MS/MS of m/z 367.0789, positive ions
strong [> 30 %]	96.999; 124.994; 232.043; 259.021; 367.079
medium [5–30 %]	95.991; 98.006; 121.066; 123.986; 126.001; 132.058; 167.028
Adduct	[M+H]+
Formula	C16H18N2O4S2
Precursor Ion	C16H19N2O4S2+
Smiles	c1(COc2ccc(C)cc2)nc(C(=O)NC2CCS(=O)(=O)C2)cs1
Instrument	Bruker timsTOF Pro 2
Collision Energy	20/40/60 eV combined
Ccs	192.1
